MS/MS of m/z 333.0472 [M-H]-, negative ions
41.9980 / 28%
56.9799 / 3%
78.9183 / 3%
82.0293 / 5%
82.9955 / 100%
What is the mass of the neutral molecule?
334.0543
Possible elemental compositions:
C16H15ClN2O2S (+0.6 ppm), C10H16F2O8S (+3.2 ppm), C13H13ClF2N2O4 (+3.8 ppm), C13H13ClF6O (-4.3 ppm), C10H11FN4O8 (-4.8 ppm); 54 CHNOPSFCl formulas within 5 ppm
Molecular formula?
C16H15ClN2O2S
Which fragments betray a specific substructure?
41.9980 = cyanate
Can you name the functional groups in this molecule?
amide; lactam; benzene ring; thiophene; aryl chloride
Inferred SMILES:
O=C(NCC1CC(=O)N(c2ccc(Cl)cc2)C1)c1cccs1
Instrument:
Orbitrap ID-X
Collision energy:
60% (normalized)
